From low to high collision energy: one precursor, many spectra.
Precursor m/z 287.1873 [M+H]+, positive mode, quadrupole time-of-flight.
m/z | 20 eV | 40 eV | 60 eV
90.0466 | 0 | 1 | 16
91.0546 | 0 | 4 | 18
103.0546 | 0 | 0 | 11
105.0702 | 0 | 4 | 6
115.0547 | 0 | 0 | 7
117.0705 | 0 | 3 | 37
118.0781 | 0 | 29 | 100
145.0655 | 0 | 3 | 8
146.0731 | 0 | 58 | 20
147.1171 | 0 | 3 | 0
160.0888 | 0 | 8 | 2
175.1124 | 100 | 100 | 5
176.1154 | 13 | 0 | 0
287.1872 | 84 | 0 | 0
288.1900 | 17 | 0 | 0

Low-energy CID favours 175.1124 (C12H15O+), whereas high-energy CID favours 118.0781 (C9H10+).
Main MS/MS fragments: 175.1124 C12H15O+; 118.0781 C9H10+; 117.0705 C9H9+
Give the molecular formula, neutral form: C16H22N4O
2D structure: CCn1cnnc1NC(=O)c1ccc(C(C)(C)CC)cc1
